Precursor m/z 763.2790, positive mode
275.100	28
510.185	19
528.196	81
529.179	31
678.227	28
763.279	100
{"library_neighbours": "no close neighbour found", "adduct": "[M+Na]+", "formula": "C37H48N4O8S2", "fragments": "678.227 C33H41N3NaO7S2+; 528.196 C25H35N3NaO4S2+; 275.100 C12H16N2NaO4+", "class": "Carboxylic acids and derivatives / Amino acids, peptides, and analogues", "groups": "carboxylic acid, amide, phenol, aniline nitrogen, sulfonamide, thioether, benzene ring", "smiles": "CCCCC1(CCCC)CN(c2ccccc2)c2cc(SC)c(OCC(=O)NC(C(=O)NC(CC)C(=O)O)c3ccc(O)cc3)cc2S(=O)(=O)N1", "name": "Odevixibat", "instrument": "Orbitrap ID-X", "collision_energy": "NCE 20/45/60 merged"}
